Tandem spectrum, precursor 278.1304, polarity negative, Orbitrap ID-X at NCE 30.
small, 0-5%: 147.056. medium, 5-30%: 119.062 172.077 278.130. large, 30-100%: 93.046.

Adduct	[M-H]-
Formula	C17H17N3O
Precursor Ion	C17H16N3O-
Fragments	172.077 C11H10NO-; 119.062 C7H7N2-; 93.046 C5H5N2-
Smiles	Cn1cc(C(=O)C2CCc3nc[nH]c3C2)c2ccccc21
Name	Ramosetron
